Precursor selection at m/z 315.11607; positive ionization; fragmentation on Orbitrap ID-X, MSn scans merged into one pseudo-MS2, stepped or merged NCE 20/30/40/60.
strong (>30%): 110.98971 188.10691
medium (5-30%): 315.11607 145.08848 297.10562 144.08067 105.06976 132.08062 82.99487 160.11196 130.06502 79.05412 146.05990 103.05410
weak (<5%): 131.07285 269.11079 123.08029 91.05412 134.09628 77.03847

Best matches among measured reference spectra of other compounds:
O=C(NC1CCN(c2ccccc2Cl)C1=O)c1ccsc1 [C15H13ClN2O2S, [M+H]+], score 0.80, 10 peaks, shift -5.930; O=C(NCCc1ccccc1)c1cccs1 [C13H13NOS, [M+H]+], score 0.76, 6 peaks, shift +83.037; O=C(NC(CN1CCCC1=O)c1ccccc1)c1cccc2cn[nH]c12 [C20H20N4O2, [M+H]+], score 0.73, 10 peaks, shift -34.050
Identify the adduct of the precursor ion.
[M+H]+
Which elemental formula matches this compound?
C17H18N2O2S
Losses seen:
H2O (water) to 297.10562
Best-matching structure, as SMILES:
c1(C)cc(C)cc(N2CCC(NC(=O)c3cccs3)C2=O)c1
Molecule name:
N-[1-(3,5-dimethylphenyl)-2-oxopyrrolidin-3-yl]thiophene-2-carboxamide
